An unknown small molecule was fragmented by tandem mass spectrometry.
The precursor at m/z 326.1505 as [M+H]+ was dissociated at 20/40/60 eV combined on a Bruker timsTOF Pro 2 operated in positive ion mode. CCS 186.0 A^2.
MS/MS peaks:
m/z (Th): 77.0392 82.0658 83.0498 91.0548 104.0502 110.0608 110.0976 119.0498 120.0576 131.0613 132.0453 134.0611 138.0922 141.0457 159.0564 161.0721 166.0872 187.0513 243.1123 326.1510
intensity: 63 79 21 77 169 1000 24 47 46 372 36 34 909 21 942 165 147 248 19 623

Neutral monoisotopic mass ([M+H]+): 326.1505 - 1.0073 = 325.1432 Da
Candidates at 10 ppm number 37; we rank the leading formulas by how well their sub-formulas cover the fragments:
C18H19N3O3 +1.8 ppm, 100%
C12H20N7O2P +5.0 ppm, 100%
C11H16FN9O2 +6.5 ppm, 100%
C15H20FN3O4 -1.7 ppm, 93%
C15H23N3O3S -8.6 ppm, 93%
Candidate C18H19N3O3 preferred (+1.8 ppm, RDBE 11); candidates such as C12H20N7O2P achieve the same coverage only with more heteroatom kinds.
Sub-formulas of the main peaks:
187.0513 C10H7N2O2+, loss of C8H13NO
161.0721 C9H9N2O+, loss of C9H11NO2
159.0564 C9H7N2O+, loss of C9H13NO2
138.0922 C8H12NO+, loss of C10H8N2O2
131.0613 C8H7N2+, loss of C10H13NO3
110.0608 C6H8NO+, loss of C12H12N2O2
104.0502 C7H6N+, loss of C11H14N2O3
Here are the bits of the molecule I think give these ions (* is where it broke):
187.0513 *c1nc(-c2ccc3c(c2)CCO3)no1
138.0922 *Cc1c(CC)noc1CC
Pretty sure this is c1cc(-c2noc(Cc3c(CC)noc3CC)n2)cc2c1OCC2 - formula checks out as C18H19N3O3.
